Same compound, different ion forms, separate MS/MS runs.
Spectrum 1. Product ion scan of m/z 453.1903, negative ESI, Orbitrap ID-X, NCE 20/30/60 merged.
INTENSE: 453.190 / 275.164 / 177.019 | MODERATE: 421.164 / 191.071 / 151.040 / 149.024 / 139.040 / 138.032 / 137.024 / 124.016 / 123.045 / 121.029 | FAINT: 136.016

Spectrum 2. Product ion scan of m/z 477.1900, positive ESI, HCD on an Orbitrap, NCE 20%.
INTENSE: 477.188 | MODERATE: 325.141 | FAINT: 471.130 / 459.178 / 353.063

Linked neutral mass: 454.1976 from 453.1903 as [M-H]-, 454.2008 from 477.1900 as [M+Na]+
Give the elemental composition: C26H30O7. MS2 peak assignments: from the [M-H]- precursor, 275.164 C17H23O3-, 177.019 C9H5O4-, 149.024 C8H5O3-, 137.024 C7H5O3-, 121.029 C7H5O2-. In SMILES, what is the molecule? C=C(C)C(CC=C(C)C)Cc1c(O)cc(OC)c2c1OC(c1ccc(O)cc1O)C(O)C2=O. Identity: Kushenol I. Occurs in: Sophora flavescens, Megaselia flavescens and others.
